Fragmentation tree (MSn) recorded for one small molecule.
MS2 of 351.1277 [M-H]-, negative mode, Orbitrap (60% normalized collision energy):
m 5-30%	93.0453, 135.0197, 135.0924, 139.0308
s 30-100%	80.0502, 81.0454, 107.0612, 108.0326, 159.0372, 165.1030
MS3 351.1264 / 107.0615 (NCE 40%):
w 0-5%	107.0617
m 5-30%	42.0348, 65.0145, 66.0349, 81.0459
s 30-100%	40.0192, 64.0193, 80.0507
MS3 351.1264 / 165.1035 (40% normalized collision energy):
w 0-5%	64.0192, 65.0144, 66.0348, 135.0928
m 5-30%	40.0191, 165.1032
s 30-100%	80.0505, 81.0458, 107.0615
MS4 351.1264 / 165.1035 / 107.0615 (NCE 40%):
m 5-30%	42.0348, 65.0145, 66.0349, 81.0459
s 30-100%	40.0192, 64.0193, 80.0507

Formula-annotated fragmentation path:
C16H17F2N4O3-, minus C10H10F2N2O3 gives C6H7N2-
C16H17F2N4O3-, minus C7H4F2N2O2 gives C9H13N2O-, minus C3H6O gives C6H7N2-
formula: C16H18F2N4O3
smiles: c1(OC(F)F)ccc(NC(=O)c2cnn(C3CCOCC3)c2C)cn1
